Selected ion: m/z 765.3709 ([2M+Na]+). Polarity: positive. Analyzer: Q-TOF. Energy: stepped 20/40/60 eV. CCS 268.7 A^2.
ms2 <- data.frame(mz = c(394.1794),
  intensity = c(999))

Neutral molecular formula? C22H26FNO3
